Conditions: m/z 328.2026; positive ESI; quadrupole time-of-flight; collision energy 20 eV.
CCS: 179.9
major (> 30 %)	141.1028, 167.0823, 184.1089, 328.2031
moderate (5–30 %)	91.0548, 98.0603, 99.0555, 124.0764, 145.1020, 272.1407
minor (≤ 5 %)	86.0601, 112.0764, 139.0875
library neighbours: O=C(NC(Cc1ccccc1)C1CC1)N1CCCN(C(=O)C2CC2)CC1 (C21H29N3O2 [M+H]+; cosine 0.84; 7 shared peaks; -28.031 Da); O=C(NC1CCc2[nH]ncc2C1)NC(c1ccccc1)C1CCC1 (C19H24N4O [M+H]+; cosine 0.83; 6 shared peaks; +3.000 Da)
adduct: [M+H]+
formula: C19H25N3O2
fragments: 272.1407 C15H18N3O2+, 184.1089 C8H14N3O2+, 167.0823 C8H11N2O2+, 145.1020 C11H13+, 141.1028 C7H13N2O+, 124.0764 C7H10NO+, 99.0555 C4H7N2O+, 91.0548 C7H7+
diagnostic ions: 91.0548 = benzyl/tropylium
rdbe: 9
groups: lactam, urea, benzene ring
smiles: C1(CC(NC(=O)N2CC(N3CCCC3=O)C2)c2ccccc2)CC1
